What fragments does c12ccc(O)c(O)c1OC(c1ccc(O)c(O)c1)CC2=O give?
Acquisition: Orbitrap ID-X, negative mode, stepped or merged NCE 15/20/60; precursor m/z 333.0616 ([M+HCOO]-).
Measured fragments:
(107.0132 8) <C6H3O2->; (123.0080 9) <C6H3O3->; (135.0444 97) <C8H7O2->; (151.0029 12) <C7H3O4->; (169.0135 6); (269.0449 3) <C15H9O5->; (287.0557 100) <C15H11O6->
